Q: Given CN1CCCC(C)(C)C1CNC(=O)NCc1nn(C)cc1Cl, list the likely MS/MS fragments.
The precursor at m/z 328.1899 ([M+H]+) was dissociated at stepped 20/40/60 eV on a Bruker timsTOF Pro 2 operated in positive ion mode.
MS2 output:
above 30% of base peak | 183.1496 [C10H19N2O+]; 328.1904 [C15H27ClN5O+]
5-30% | 129.0218 [C5H6ClN2+]; 140.1437 [C9H18N+]; 157.1703 [C9H21N2+]
below 5% | 67.0548 [C5H7+]; 109.1016 [C8H13+]; 110.0975 [C7H12N+]; 125.1200 [C8H15N+]
CCS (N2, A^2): 177.7
